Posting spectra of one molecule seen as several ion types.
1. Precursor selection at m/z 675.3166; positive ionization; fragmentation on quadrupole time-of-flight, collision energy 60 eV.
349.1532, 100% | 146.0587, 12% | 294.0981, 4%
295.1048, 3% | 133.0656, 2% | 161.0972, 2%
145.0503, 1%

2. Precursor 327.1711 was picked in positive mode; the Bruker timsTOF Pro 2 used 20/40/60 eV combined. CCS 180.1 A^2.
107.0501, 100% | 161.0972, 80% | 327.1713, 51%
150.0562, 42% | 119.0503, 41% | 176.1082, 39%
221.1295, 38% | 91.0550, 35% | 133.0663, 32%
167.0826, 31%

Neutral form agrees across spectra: 326.1637 from 675.3166 as [2M+Na]+; 326.1638 from 327.1711 as [M+H]+.
{"formula": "C19H22N2O3", "fragments": "from the [M+H]+ precursor, 176.1082 C11H14NO+, 161.0972 C11H13O+, 150.0562 C8H8NO2+, 119.0503 C8H7O+, 107.0501 C7H7O+", "smiles": "O=C(NCc1ccccc1OCC1CC1)c1noc2c1CCCC2"}
